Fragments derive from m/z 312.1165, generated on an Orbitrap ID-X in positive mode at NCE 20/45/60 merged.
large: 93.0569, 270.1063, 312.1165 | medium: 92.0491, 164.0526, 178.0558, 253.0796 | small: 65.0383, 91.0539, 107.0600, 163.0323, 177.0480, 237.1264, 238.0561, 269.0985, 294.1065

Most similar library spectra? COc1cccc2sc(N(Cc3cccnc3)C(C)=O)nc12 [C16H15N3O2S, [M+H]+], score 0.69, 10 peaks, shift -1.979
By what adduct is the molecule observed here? [M+H]+
Candidate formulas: C17H17N3OS (0.0 ppm), C16H19ClFNO2 (+1.2 ppm), C15H19FNO3P (+1.8 ppm), C14H15F2N3O3 (+3.5 ppm), C8H17F4N3O5 (-3.9 ppm); 18 CHNOPSFCl formulas within 5 ppm
Formula: C17H17N3OS
Which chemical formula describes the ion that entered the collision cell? C17H18N3OS+
Give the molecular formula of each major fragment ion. 294.1065 C17H16N3S+, 270.1063 C15H16N3S+, 253.0796 C15H13N2S+, 238.0561 C14H10N2S+, 178.0558 C9H10N2S+, 164.0526 C9H10NS+, 93.0569 C6H7N+, 92.0491 C6H6N+
Translate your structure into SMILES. CC(=O)N(Cc1cccnc1)c1nc2cc(C)c(C)cc2s1
